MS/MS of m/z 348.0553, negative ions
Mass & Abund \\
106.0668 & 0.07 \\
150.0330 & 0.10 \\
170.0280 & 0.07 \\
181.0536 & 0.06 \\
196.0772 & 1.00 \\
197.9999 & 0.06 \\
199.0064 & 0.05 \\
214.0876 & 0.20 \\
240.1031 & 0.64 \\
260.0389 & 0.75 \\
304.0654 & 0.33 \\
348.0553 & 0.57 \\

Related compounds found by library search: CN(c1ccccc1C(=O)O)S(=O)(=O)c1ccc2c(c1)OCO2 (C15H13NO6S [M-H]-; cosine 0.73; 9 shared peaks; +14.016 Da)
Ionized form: [M-H]-
What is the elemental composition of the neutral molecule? C16H15NO6S
Give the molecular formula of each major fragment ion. 304.0654 C15H14NO4S-; 260.0389 C13H10NO3S-; 106.0668 C7H8N-
So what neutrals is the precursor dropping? CO2 (carbon dioxide) to 304.0654
What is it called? 2-(N-methyl-2,3-dihydro-1,4-benzodioxine-5-sulfonamido)benzoic acid
Please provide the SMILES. CN(c1ccccc1C(=O)O)S(=O)(=O)c1cccc2c1OCCO2
Instrument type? Bruker timsTOF Pro 2
Energy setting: 20 eV
CCS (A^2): 169.4
